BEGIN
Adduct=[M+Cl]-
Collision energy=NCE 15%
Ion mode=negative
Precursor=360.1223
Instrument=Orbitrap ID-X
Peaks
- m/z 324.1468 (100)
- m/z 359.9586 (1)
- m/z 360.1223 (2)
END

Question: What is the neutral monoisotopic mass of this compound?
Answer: 325.1539
Question: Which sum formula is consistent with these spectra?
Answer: C17H19N5O2
Question: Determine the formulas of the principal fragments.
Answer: 324.1468 C17H18N5O2-
Question: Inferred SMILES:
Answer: CC(C)n1nnc2ccc(NC(=O)CCn3cccc3)cc2c1=O
